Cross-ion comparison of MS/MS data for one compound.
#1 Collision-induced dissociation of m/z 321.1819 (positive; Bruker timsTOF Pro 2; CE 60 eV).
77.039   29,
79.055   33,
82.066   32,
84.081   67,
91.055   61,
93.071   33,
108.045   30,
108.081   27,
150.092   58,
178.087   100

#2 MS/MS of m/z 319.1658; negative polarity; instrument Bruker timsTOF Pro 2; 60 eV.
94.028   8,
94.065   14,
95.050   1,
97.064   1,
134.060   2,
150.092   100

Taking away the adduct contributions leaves 320.1746 from 321.1819 as [M+H]+, 320.1731 from 319.1658 as [M-H]-.
{"formula": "C17H24N2O4", "fragments": "from the [M-H]- precursor, 150.092 C9H12NO-; 94.065 C6H8N-; 94.028 C5H4NO-", "smiles": "CC1(C)CCc2onc(C(=O)N3CCCCC3CC(=O)O)c2C1", "name": "2-[1-(5,5-dimethyl-4,5,6,7-tetrahydro-1,2-benzoxazole-3-carbonyl)piperidin-2-yl]acetic acid"}
